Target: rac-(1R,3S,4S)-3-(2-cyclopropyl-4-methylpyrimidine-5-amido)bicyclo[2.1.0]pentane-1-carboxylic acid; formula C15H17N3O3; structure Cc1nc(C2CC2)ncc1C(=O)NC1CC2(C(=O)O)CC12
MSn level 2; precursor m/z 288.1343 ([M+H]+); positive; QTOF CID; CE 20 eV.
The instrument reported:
Major, > 30 % at m/z 161.0716 [C9H9N2O+] 288.1351 [C15H18N3O3+].
Moderate, 5–30 % at m/z 94.0295 [C5H4NO+] 178.0974 [C9H12N3O+] 221.0930.
Minor, ≤ 5 % at m/z 93.0340 [C6H5O+] 133.0770 [C8H9N2+] 151.0877 163.0876 [C9H11N2O+] 204.0683 242.1299 [C14H16N3O+] 270.1249 [C15H16N3O2+].
